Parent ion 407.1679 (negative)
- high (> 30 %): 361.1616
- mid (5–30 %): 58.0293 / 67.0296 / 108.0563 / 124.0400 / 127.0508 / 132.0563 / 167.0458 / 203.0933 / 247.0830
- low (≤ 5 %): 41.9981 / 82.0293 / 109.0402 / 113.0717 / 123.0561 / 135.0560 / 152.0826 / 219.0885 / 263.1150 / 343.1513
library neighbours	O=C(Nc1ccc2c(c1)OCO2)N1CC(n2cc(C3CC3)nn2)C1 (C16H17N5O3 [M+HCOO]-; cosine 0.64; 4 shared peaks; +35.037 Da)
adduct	[M+HCOO]-
neutral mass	362.1703
formula	C16H22N6O4
class	Amino acids, peptides, and analogues
groups	amide, lactam, pyrrolidine, imidazole
smiles	NC(=O)C1CCCN1C(=O)C(Cc1cnc[nH]1)NC(=O)C1CCC(=O)N1
name	protirelin
reported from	Homo sapiens
instrument	Orbitrap ID-X
collision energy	merged NCE 15/20/60
